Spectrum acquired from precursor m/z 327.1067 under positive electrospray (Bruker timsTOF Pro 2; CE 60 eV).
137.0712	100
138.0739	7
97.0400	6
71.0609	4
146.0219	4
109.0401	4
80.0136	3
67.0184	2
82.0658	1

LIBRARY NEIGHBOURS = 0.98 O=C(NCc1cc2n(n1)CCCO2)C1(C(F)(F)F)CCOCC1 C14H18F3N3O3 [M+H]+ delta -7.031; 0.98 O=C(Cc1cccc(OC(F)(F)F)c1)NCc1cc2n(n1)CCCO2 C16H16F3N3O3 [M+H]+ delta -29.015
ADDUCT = [M+H]+
CANDIDATE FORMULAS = C14H13F3N4O2 (+1.1 ppm), C9H16F6N4S (-1.7 ppm), C12H24ClN2O2PS (+2.9 ppm), C19H18O3S (+5.4 ppm), C13H19N4O2PS (+8.6 ppm); 70 CHNOPSFCl formulas within 10 ppm
FORMULA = C14H13F3N4O2
PRECURSOR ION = C14H14F3N4O2+
FRAGMENTS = 146.0219 C6H3F3N+, 137.0712 C7H9N2O+, 109.0401 C5H5N2O+, 97.0400 C4H5N2O+, 80.0136 C4H2NO+
NAME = N-({5H,6H,7H-pyrazolo[3,2-b][1,3]oxazin-2-yl}methyl)-6-(trifluoromethyl)pyridine-3-carboxamide
SMILES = C1CCOc2cc(CNC(=O)c3ccc(C(F)(F)F)nc3)nn21
